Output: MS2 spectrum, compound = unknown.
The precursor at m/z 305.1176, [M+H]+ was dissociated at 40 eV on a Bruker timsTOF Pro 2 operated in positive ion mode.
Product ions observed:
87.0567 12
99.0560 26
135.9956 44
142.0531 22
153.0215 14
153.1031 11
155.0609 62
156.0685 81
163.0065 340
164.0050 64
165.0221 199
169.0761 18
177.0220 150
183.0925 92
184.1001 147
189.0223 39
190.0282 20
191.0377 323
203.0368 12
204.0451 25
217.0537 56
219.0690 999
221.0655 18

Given [M+H]+, one obtains M = 305.1176 - 1.0073 = 304.1103 Da.
50 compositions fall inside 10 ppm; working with C15H17ClN4O (+4.1 ppm; RDBE 9).
Given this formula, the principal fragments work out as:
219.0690 C12H12ClN2+, loss of C3H6N2O
191.0377 C10H8ClN2+, loss of C5H10N2O
177.0220 C9H6ClN2+, loss of C6H12N2O
165.0221 C8H6ClN2+, loss of C7H12N2O
163.0065 C8H4ClN2+, loss of C7H14N2O
Fragment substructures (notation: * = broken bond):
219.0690 *C1CCCN(c2ccc(C#N)c(Cl)c2)C1
The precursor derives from 2-chloro-4-[3-(2-oxoimidazolidin-1-yl)piperidin-1-yl]benzonitrile (C15H17ClN4O), SMILES N#Cc1ccc(N2CCCC(N3CCNC3=O)C2)cc1Cl.
